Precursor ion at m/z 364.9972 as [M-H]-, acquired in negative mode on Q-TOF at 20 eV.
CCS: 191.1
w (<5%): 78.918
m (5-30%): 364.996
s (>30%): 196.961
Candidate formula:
C15H15BrN2O2S
Fragment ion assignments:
196.961 C8H6BrO-; 78.918 Br-
Telltale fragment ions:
78.918 = bromide
Groups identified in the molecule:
amide, benzene ring, thiazole, aryl bromide
Assigned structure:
Cc1nc(CNC(=O)C2COc3ccc(Br)cc32)sc1C
Give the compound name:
5-bromo-N-[(4,5-dimethyl-1,3-thiazol-2-yl)methyl]-2,3-dihydro-1-benzofuran-3-carboxamide
